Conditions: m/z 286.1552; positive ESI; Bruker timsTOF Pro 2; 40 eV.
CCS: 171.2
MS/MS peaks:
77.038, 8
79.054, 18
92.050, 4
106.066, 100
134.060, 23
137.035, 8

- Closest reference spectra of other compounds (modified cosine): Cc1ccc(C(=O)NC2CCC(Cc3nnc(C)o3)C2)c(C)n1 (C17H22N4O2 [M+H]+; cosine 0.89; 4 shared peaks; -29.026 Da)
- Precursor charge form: [M+H]+
- What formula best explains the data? C16H19N3O2
- MS2 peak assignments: 137.035 C6H5N2O2+, 134.060 C8H8NO+, 106.066 C7H8N+, 92.050 C6H6N+, 77.038 C6H5+
- How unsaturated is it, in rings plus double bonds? 9
- Enter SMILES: CC(C)Oc1ncccc1NC(=O)c1cccn1C1CC1
